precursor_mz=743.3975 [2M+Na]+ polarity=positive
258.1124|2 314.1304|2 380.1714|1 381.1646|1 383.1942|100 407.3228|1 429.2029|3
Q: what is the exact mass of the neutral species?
360.2049
What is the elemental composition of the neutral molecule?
C20H28N2O4
Assigned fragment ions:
383.1942 C20H28N2NaO4+
How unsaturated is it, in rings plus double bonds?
8
Deduced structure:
COc1ccc(C(=O)N2CCC(NC(=O)C(C)C3CC3)CC2)cc1OC
What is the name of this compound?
2-cyclopropyl-N-[1-(3,4-dimethoxybenzoyl)piperidin-4-yl]propanamide
Instrument:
Bruker timsTOF Pro 2
CE:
stepped 20/40/60 eV
Collision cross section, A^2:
273.4
